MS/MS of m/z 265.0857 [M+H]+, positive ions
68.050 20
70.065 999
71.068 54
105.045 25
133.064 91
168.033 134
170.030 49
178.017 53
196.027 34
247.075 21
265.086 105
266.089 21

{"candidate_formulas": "C9H13F5O3 (-0.2 ppm), C12H13ClN4O (+2.4 ppm), C12H12F4O2 (+4.1 ppm), C11H14F2O5 (-9.5 ppm); 30 CHNOPSFCl formulas within 10 ppm", "formula": "C12H13ClN4O", "fragments": "196.027 C8H7ClN3O+, 178.017 C8H5ClN3+, 168.033 C7H7ClN3+, 70.065 C4H8N+", "smiles": "O=C(Nc1n[nH]c2c(Cl)cccc12)C1CCCN1", "instrument": "Bruker timsTOF Pro 2", "collision_energy": "20/40/60 eV combined", "ccs": "161.5"}
